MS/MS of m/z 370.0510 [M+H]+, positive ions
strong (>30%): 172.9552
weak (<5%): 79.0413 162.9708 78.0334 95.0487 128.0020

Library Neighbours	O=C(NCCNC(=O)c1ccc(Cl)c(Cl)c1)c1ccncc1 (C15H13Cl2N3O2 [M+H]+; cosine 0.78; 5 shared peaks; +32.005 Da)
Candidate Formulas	C9H15F3NO9P (+0.2 ppm), C19H13Cl2N3O (+0.4 ppm), C9H15F4N3O4S2 (-0.8 ppm), C15H5F2N7O3 (+4.1 ppm); 74 CHNOPSFCl formulas within 5 ppm
Formula	C19H13Cl2N3O
Groups	amide; benzene ring; pyridine; aryl chloride
Smiles	O=C(NN=C(c1ccccc1)c1cccnc1)c1ccc(Cl)cc1Cl
Instrument	Orbitrap ID-X
Collision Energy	NCE 60
